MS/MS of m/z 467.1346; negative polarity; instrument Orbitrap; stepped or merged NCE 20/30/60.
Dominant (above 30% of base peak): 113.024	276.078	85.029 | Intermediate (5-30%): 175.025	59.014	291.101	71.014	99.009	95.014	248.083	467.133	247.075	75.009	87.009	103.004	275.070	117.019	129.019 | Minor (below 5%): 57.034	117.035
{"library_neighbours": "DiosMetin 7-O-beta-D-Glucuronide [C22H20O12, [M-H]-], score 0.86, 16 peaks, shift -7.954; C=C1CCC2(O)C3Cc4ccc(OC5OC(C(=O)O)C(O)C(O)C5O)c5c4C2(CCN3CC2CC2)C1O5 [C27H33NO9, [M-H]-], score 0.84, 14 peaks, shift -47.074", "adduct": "[M-H]-", "formula": "C25H24O9", "precursor_ion": "C25H23O9-", "fragments": "291.101 C19H15O3-; 276.078 C18H12O3-; 175.025 C6H7O6-; 113.024 C5H5O3-; 99.009 C4H3O3-; 85.029 C4H5O2-; 71.014 C3H3O2-; 59.014 C2H3O2-", "name": "Echoside B", "smiles": "COc1c(-c2ccccc2)cc(OC2OC(C(=O)O)C(O)C(O)C2O)c(-c2ccccc2)c1O"}
